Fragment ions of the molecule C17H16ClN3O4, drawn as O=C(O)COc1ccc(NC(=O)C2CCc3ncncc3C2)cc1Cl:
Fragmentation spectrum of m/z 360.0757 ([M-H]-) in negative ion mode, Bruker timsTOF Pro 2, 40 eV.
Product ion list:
peak_mz = 140.998, rel_int = 19
peak_mz = 167.986, rel_int = 88
peak_mz = 257.049, rel_int = 10
peak_mz = 301.064, rel_int = 4
peak_mz = 302.070, rel_int = 100
CCS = 198.1
